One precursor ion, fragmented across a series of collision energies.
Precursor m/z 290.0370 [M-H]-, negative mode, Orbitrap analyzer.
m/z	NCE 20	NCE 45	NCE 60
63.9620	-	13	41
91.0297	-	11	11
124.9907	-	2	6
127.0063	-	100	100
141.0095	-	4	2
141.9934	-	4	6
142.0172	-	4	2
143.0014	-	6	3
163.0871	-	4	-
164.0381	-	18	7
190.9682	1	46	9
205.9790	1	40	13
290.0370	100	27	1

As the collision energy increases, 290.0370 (C10H13ClN3O3S-) gives way to 127.0063 (C5H4ClN2-) as the dominant ion.
Write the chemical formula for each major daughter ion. 205.9790 C5H5ClN3O2S-; 190.9682 C5H4ClN2O2S-; 164.0381 C5H10NO3S-; 127.0063 C5H4ClN2-; 91.0297 C5H3N2-; 63.9620 O2S-. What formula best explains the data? C10H14ClN3O3S. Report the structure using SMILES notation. CC1(NS(=O)(=O)c2cc(Cl)cnc2N)CCOC1.
